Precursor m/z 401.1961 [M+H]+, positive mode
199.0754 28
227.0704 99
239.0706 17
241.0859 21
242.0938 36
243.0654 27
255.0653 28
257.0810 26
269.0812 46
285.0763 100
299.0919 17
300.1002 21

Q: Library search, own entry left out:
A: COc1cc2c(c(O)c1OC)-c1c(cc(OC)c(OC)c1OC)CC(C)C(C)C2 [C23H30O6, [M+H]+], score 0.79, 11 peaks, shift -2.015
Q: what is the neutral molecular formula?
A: C23H28O6
Q: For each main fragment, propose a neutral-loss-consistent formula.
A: 285.0763 C16H13O5+, 269.0812 C16H13O4+, 255.0653 C15H11O4+, 242.0938 C15H14O3+, 199.0754 C13H11O2+
Q: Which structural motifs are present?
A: methoxy, benzene ring
Q: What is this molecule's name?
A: Schisandrin B
Q: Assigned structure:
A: COc1cc2c(c(OC)c1OC)-c1c(cc3c(c1OC)OCO3)CC(C)C(C)C2
Q: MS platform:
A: Orbitrap ID-X
Q: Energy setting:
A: 60% (normalized)
